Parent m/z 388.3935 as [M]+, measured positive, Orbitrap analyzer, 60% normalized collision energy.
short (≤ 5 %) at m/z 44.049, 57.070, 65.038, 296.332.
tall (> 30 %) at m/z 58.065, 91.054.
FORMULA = C27H50N+
SMILES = CCCCCCCCCCCCCCCCCC[N+](C)(C)Cc1ccccc1
NAME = N-Benzyldimethylstearyl ammonium
